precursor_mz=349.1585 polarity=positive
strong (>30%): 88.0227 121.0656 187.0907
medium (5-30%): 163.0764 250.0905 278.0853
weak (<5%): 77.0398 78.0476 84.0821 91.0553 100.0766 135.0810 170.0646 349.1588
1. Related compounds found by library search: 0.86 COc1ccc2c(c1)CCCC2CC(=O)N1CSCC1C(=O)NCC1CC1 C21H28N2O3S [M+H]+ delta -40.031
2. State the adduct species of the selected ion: [M+H]+
3. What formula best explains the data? C18H24N2O3S
4. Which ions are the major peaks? 278.0853 C14H16NO3S+; 250.0905 C13H16NO2S+; 187.0907 C8H15N2OS+; 170.0646 C8H12NOS+; 163.0764 C10H11O2+; 121.0656 C8H9O+; 100.0766 C5H10NO+; 88.0227 C3H6NS+
5. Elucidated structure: COc1ccc(CCC(=O)N2CSCC2C(=O)NCC2CC2)cc1
6. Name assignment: N-(cyclopropylmethyl)-3-[3-(4-methoxyphenyl)propanoyl]-1,3-thiazolidine-4-carboxamide
7. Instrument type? Bruker timsTOF Pro 2
8. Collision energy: stepped 20/40/60 eV
9. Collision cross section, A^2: 178.7
